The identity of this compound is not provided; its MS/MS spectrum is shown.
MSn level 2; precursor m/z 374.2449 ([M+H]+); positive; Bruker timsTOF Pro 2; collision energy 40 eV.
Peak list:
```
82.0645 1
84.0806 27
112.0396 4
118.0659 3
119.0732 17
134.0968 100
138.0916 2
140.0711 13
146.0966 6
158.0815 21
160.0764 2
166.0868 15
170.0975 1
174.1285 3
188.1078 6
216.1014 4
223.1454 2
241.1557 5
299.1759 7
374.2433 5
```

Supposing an [M+H]+ ion, M works out to 374.2449 - 1.0073 = 373.2376 Da.
10 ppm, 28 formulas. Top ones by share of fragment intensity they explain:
C18H32FN3O4 -0.2 ppm, 86%
C14H31N9OS +1.1 ppm, 92%
C21H31N3O3 +2.9 ppm, 99%
C15H32N7O2P +5.7 ppm, 96%
The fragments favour C21H31N3O3 (+2.9 ppm; RDBE 8).
Fragment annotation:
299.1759 C18H23N2O2+, loss of C3H9NO
241.1557 C12H21N2O3+, loss of C9H11N
188.1078 C12H14NO+, loss of C9H18N2O2
166.0868 C9H12NO2+, loss of C12H20N2O
146.0966 C10H12N+, loss of C11H20N2O3
140.0711 C7H10NO2+, loss of C14H22N2O
134.0968 C9H12N+, loss of C12H20N2O3
119.0732 C8H9N+, loss of C13H23N2O3
84.0806 C5H10N+, loss of C16H22N2O3; tetrahydropyridinium (piperidine type)
Product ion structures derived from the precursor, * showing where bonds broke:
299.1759 *C1CCN(C(=O)C2CC(=O)N(c3ccccc3CC)C2)CC1
241.1557 *C(=O)CC(*)C(=O)N1CCC(OCCCN)CC1
188.1078 *C1CC(=O)N(c2ccccc2CC)C1
140.0711 *COC1CCN(C(*)=O)CC1
Verdict: 4-[4-(3-aminopropoxy)piperidine-1-carbonyl]-1-(2-ethylphenyl)pyrrolidin-2-one, formula C21H31N3O3, SMILES CCc1ccccc1N1CC(C(=O)N2CCC(OCCCN)CC2)CC1=O.
